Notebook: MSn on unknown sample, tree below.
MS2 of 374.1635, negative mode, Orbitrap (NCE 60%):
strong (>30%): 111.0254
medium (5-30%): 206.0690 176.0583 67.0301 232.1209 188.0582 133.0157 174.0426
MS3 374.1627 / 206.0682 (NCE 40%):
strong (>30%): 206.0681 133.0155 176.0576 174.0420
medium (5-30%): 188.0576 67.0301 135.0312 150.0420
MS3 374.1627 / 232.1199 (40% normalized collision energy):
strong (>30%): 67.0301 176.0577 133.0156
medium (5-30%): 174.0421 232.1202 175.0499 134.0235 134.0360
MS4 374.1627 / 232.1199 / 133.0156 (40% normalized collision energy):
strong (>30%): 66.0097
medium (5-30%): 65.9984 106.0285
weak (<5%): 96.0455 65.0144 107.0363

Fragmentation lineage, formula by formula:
C18H21FN5O3-, minus C10H13FO gives C8H8N5O2-
C18H21FN5O3-, minus C7H7FO2 gives C11H14N5O-, minus C6H13N gives C5HN4O-
1. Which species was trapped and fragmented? [M-H]-
2. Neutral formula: C18H22FN5O3
3. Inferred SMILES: CC(C)(C)n1ncc2c(=O)[nH]c(NCC(O)COc3ccc(F)cc3)nc21
